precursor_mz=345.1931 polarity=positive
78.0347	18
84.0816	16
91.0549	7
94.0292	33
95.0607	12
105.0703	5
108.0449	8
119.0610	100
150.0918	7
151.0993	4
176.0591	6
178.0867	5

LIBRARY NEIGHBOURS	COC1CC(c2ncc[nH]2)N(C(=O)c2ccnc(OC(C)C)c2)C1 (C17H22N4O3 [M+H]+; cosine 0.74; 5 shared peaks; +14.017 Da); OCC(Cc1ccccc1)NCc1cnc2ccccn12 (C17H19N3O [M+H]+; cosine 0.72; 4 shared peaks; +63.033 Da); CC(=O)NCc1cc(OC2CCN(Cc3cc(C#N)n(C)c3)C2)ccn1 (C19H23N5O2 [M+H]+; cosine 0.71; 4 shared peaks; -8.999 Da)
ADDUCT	[M+H]+
CANDIDATE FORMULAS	C11H30ClN6O2P (+0.5 ppm), C18H24N4O3 (+2.9 ppm), C13H30FN2O5P (-5.3 ppm), C12H29ClN4O5 (+9.2 ppm); 42 CHNOPSFCl formulas within 10 ppm
FORMULA	C18H24N4O3
FRAGMENTS	119.0610 C7H7N2+, 95.0607 C5H7N2+, 94.0292 C5H4NO+, 84.0816 C5H10N+, 78.0347 C5H4N+
SMILES	COC1CC(c2ncc[nH]2)N(C(=O)c2cc(O)nc(CC(C)C)c2)C1
INSTRUMENT	Bruker timsTOF Pro 2
COLLISION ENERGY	60 eV
CCS	190.7
